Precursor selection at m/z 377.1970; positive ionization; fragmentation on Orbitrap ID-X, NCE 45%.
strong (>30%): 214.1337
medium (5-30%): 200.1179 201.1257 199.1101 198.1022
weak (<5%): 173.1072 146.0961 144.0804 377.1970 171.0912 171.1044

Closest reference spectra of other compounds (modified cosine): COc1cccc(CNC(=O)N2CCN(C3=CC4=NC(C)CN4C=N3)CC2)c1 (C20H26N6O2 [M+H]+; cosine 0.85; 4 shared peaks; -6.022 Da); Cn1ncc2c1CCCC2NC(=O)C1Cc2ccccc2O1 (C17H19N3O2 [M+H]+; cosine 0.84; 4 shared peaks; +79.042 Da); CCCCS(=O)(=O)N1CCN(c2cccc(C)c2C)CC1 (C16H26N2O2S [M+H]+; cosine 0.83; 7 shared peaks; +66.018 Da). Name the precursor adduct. [M+H]+. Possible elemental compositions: C22H24N4O2 (-0.5 ppm), C15H29F4N2O2P (-1.5 ppm), C19H30F2O3S (+3.6 ppm), C11H26F2N6O6 (+4.1 ppm); 34 CHNOPSFCl formulas within 5 ppm. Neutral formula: C22H24N4O2. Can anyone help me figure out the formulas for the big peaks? 214.1337 C13H16N3+; 201.1257 C12H15N3+; 200.1179 C12H14N3+. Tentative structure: c1c(NC(=O)Cn2cc(-c3ccc(C)cc3)c(N(C)C)n2)cccc1C(C)=O.
